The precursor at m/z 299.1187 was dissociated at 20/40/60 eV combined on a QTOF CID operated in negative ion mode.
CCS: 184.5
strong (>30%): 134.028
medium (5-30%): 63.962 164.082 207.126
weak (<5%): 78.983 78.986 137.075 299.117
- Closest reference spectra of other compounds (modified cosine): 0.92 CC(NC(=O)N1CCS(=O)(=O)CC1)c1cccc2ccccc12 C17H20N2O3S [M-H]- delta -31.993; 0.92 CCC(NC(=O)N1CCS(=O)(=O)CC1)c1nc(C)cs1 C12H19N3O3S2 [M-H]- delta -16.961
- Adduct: [M-H]-
- what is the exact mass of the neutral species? 300.1256
- Which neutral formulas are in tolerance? C12H20N4O3S (+1.2 ppm), C7H15F3N8O2 (-3.4 ppm), C11H25ClN2O3S (-4.9 ppm), C12H20F4N2S (-7.9 ppm); 36 CHNOPSFCl formulas within 10 ppm
- Molecular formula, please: C12H20N4O3S
- Which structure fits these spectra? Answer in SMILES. CC(C)Cn1cc(NC(=O)N2CCS(=O)(=O)CC2)cn1
